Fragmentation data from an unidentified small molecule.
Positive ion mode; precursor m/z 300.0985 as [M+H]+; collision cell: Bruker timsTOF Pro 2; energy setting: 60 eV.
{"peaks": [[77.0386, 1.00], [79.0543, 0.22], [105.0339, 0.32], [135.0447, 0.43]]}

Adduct [M+H]+ -> M = 300.0985 - 1.0073 = 299.0912 Da
Neutral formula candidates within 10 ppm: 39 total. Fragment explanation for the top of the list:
C12H14FN3O5 -1.8 ppm, 100%
C15H13N3O4 +2.1 ppm, 100%
C13H18NO5P -3.5 ppm, 100%
C15H14ClN5 -8.5 ppm, 100%
Both C15H13N3O4 and C15H14ClN5 annotate the same product ions, yet the formula is C15H13N3O4 (+2.1 ppm, RDBE 11).
With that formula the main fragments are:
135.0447 C8H7O2+, loss of C7H7N3O2
105.0339 C7H5O+, loss of C8H9N3O3
79.0543 C6H7+, loss of C9H7N3O4
77.0386 C6H5+, loss of C9H9N3O4; phenyl
Annotation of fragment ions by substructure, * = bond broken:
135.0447 *Cc1cccc2c1OCO2
Identified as c12c(CNc3nnc(-c4ccoc4C)o3)cccc1OCO2 (molecular formula C15H13N3O4).
